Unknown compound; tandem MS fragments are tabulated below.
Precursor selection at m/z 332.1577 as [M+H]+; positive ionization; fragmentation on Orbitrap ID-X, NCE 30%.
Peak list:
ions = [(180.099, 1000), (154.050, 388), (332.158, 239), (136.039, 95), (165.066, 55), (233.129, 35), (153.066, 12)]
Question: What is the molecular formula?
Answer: C15H20F3N3O2
Question: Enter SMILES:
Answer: Cn1cccc(C(=O)NCC2CCN(CC(F)(F)F)CC2)c1=O
